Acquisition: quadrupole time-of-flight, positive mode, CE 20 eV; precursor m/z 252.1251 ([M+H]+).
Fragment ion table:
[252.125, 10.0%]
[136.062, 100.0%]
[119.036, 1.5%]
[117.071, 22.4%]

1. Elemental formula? C14H13N5
2. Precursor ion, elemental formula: C14H14N5+
3. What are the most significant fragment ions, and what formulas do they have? 136.062 C5H6N5+; 117.071 C9H9+
4. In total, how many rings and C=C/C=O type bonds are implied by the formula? 11
5. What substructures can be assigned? benzene ring, imidazole, pyrimidine
6. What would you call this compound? N-(2,3-dihydro-1H-inden-1-yl)-7H-purin-6-amine
7. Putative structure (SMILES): c1ccc2c(c1)CCC2Nc1ncnc2nc[nH]c12
